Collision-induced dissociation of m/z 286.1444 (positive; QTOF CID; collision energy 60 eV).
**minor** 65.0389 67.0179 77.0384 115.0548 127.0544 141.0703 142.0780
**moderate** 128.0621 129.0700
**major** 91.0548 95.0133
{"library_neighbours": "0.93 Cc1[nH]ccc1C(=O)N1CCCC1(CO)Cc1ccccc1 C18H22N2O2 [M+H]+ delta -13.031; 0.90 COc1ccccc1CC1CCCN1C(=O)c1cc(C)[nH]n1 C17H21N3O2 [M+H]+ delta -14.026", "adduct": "[M+H]+", "candidate_formulas": "C12H22F3NOS (-1.0 ppm), C17H19NO3 (+2.2 ppm), C11H24ClNO5 (+9.9 ppm); 24 CHNOPSFCl formulas within 10 ppm", "formula": "C17H19NO3", "fragments": "129.0700 C10H9+; 128.0621 C10H8+; 95.0133 C5H3O2+; 91.0548 C7H7+; 67.0179 C4H3O+", "smiles": "O=C(c1ccoc1)N1CCCC1(CO)Cc1ccccc1"}
